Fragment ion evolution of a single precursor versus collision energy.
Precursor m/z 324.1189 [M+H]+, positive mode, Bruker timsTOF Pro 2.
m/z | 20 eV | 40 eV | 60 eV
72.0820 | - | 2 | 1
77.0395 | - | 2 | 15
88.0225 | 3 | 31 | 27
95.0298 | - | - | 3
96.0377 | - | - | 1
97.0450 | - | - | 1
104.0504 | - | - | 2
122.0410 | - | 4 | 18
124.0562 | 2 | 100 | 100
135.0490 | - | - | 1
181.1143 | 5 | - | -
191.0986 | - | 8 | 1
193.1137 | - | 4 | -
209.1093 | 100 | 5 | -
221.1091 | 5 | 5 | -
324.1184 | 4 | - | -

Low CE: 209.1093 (C11H14FN2O+) most intense. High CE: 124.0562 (C7H7FN+) most intense.
{"fragments": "209.1093 C11H14FN2O+, 124.0562 C7H7FN+, 122.0410 C7H5FN+, 88.0225 C3H6NS+", "formula": "C15H18FN3O2S", "smiles": "C1CN(c2ccccc2F)C(=O)C1N(C)C(=O)C1CSCN1"}
